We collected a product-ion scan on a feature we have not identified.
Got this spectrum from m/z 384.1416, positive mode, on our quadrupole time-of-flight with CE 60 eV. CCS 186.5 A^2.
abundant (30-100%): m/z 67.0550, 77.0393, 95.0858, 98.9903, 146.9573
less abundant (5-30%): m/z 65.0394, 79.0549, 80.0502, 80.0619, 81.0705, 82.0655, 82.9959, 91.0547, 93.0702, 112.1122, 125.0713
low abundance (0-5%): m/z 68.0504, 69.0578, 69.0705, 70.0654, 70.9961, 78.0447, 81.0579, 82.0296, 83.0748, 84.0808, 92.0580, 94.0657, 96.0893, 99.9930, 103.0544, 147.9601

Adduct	[M+H]+
Formula	C17H25N3O3S2
Groups	sulfonamide; urea; pyrrolidine; thiophene
Smiles	O=C(NCC1CCN(S(=O)(=O)c2cccs2)C1)N1CC(CC2CC2)C1
Name	3-(cyclopropylmethyl)-N-{[1-(thiophene-2-sulfonyl)pyrrolidin-3-yl]methyl}azetidine-1-carboxamide
